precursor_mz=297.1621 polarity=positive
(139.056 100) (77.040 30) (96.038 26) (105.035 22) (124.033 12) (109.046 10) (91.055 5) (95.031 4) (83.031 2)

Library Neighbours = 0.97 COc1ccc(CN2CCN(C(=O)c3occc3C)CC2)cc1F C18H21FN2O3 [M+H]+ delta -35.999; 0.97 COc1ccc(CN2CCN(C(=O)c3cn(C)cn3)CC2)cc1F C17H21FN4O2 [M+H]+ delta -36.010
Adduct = [M+H]+
Formula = C15H21FN2O3
Fragments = 139.056 C8H8FO+, 124.033 C7H5FO+, 96.038 C6H5F+
Diagnostic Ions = 109.046 = fluorobenzyl
Smiles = COc1ccc(CNCC2(C(N)=O)CCOCC2)cc1F
Instrument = Bruker timsTOF Pro 2
Collision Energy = 60 eV
